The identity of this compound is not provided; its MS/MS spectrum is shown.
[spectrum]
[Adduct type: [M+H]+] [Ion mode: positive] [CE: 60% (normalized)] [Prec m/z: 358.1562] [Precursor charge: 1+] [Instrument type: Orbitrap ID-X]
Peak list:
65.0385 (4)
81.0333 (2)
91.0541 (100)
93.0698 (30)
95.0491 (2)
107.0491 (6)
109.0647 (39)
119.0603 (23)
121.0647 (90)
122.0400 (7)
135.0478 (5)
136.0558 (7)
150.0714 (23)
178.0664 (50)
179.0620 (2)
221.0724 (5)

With [M+H]+ as the ion type, we get M = 358.1562 - 1.0073 = 357.1489.
36 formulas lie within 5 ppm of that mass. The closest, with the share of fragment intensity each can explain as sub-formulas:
C19H20FN3O3 +0.2 ppm, 100%
C12H20FN9OS -1.8 ppm, 100%
C16H21F2N3O4 -3.0 ppm, 100%
C12H17F2N9O2 +4.5 ppm, 100%
In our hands C19H20FN3O3 and C16H21F2N3O4 covered the product ions equally; we went with C19H20FN3O3 (+0.2 ppm, RDBE 11).
Taking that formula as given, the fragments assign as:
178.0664 C10H9FNO+, loss of C9H12N2O2
150.0714 C9H9FN+, loss of C10H12N2O3
136.0558 C8H7FN+, loss of C11H14N2O3
122.0400 C7H5FN+, loss of C12H16N2O3
121.0647 C8H9O+, loss of C11H12FN3O2
119.0603 C7H7N2+, loss of C12H14FNO3
109.0647 C7H9O+, loss of C12H12FN3O2
93.0698 C7H9+, loss of C12H12FN3O3
91.0541 C7H7+, loss of C12H14FN3O3; benzyl/tropylium
The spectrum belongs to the C19H20FN3O3 compound COc1ccccc1CNC(=O)NC1CC(=O)N(c2cccc(F)c2)C1.
A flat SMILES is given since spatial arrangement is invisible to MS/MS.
